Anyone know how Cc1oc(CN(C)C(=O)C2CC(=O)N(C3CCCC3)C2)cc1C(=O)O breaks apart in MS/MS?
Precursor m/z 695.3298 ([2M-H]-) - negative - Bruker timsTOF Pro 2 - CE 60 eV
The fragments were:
>30%:
249.124; 303.171
5-30%:
124.077; 347.161
<5%:
112.040; 209.130
Ion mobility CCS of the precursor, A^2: 263.0
